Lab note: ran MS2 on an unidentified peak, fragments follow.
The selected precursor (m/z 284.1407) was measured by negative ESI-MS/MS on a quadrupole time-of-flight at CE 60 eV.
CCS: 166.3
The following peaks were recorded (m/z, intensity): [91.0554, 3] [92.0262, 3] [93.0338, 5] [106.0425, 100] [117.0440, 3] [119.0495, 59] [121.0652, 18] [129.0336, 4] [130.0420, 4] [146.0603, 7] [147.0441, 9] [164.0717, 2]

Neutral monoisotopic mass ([M-H]-): 284.1407 + 1.0073 = 285.1480 Da
22 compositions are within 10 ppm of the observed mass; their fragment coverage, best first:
C16H19N3O2 +0.9 ppm, 100%
C9H19N9S -1.5 ppm, 100%
C11H20ClN7 +3.9 ppm, 100%
C9H16FN9O +6.3 ppm, 99%
Equal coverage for C16H19N3O2 and C9H19N9S in the MS/MS; the formula we report is C16H19N3O2 (+0.9 ppm, RDBE 9).
Going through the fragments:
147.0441 C9H7O2-, loss of C7H11N3
146.0603 C9H8NO-, loss of C7H10N2O
130.0420 C7H4N3-, loss of C9H14O2
129.0336 C9H5O-, loss of C7H13N3O
121.0652 C8H9O-, loss of C8H9N3O
119.0495 C8H7O-, loss of C8H11N3O
93.0338 C6H5O-, loss of C10H13N3O
91.0554 C7H7-, loss of C9H11N3O2
Identified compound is 3-(3-hydroxyphenyl)-N-[(1S)-1-(3-methylpyrazin-2-yl)ethyl]propanamide; C16H19N3O2; Cc1nccnc1C(C)NC(=O)CCc1cccc(O)c1
